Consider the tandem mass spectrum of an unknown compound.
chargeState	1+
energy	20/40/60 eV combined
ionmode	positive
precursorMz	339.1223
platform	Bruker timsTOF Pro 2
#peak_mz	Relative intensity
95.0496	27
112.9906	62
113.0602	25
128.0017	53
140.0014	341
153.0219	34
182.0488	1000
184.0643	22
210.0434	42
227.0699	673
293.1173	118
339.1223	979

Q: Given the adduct [M+H]+, what is the neutral mass? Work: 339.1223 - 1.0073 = 338.1150 Da.
A 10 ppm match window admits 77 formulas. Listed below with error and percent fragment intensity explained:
C12H22N2O7S +0.7 ppm, 100%
C15H19ClN4O3 +1.3 ppm, 100%
C14H19N4O4P +1.9 ppm, 100%
The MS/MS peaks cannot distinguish C15H19ClN4O3 from C12H22N2O7S. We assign C15H19ClN4O3 (+1.3 ppm error, RDBE 8).
Main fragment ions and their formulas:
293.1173 C14H18ClN4O+, loss of formic acid (or H2O + CO) (CH2O2)
182.0488 C8H9ClN3+, loss of C7H11NO3
140.0014 C5H3ClN3+, loss of C10H17NO3
128.0017 C4H3ClN3+, loss of C11H17NO3
112.9906 C4H2ClN2+, loss of C11H18N2O3
Observed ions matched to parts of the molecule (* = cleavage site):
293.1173 *C(C)(NC(=O)c1nc(N2CCCC2)ncc1Cl)C1CC1
182.0488 *c1nc(N2CCCC2)ncc1Cl
112.9906 *c1ncc(Cl)c(*)n1
The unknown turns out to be 2-{[5-chloro-2-(pyrrolidin-1-yl)pyrimidin-4-yl]formamido}-2-cyclopropylpropanoic acid; its formula is C15H19ClN4O3 and its SMILES is c1(C(=O)NC(C)(C(=O)O)C2CC2)nc(N2CCCC2)ncc1Cl.
